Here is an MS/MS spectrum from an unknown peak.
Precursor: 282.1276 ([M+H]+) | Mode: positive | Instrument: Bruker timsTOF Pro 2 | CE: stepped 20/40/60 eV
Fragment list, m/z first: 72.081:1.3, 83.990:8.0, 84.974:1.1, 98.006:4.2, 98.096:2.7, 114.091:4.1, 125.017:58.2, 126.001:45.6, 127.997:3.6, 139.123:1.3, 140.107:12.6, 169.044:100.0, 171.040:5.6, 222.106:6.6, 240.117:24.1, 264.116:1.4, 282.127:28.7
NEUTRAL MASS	281.1198
PRECURSOR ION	C13H20N3O2S+
FRAGMENTS	240.117 C11H18N3OS+; 222.106 C11H16N3S+; 169.044 C7H9N2OS+; 140.107 C8H14NO+; 126.001 C5H4NOS+; 125.017 C5H5N2S+; 98.006 C4H4NS+; 83.990 C3H2NS+
NEUTRAL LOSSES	C2H2O (ketene) to 240.117
FORMULA	C13H19N3O2S
RDBE	6
GROUPS	amide, piperazine, thiazole
SMILES	CC(=O)N1CCN(C(=O)c2csc(C)n2)C(C)(C)C1
NAME	1-[3,3-dimethyl-4-(2-methyl-1,3-thiazole-4-carbonyl)piperazin-1-yl]ethan-1-one
